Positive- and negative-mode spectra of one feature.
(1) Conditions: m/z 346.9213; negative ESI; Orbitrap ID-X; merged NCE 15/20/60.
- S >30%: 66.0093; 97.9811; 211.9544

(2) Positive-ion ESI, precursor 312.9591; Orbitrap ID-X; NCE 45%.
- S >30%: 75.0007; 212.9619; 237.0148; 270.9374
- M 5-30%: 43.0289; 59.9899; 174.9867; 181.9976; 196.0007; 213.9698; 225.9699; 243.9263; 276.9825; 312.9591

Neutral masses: 311.9519 from 346.9213 as [M+Cl]-, 311.9518 from 312.9591 as [M+H]+.
Best-fit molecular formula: C8H4ClF3N4S2. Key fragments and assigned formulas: from the [M+Cl]- precursor, 211.9544 C6H2ClF3NS-, 97.9811 C2N3S-. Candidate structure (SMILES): Nc1nnc(Sc2ncc(C(F)(F)F)cc2Cl)s1.
